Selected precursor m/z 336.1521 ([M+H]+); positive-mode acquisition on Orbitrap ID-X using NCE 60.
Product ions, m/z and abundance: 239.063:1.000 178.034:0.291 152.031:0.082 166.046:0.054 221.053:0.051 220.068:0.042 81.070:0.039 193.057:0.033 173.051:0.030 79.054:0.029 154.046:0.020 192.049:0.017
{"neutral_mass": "335.1445", "precursor_ion": "C17H20F2N3O2+", "fragments": "221.053 C11H7F2N2O+, 220.068 C11H8F2N3+, 178.034 C9H4F2N2+", "formula": "C17H19F2N3O2", "rdbe": "9", "groups": "amide, benzene ring, pyrazole, aryl fluoride", "smiles": "c1(F)cc(F)ccc1-n1nc(C(=O)NCC2CCCOC2)cc1C"}
